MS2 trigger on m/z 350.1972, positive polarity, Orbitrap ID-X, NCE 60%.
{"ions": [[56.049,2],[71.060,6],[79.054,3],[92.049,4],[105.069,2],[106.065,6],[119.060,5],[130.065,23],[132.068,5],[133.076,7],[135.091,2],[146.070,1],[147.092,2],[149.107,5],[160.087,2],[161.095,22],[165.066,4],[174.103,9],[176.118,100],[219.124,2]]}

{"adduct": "[M+H]+", "fragments": "176.118 C10H14N3+, 174.103 C10H12N3+, 161.095 C9H11N3+, 133.076 C8H9N2+, 130.065 C9H8N+", "formula": "C20H23N5O", "groups": "amide, aniline nitrogen, benzene ring, indole, pyrimidine", "smiles": "CN(C)c1ncc2c(n1)CCC(NC(=O)Cn1ccc3ccccc31)C2"}
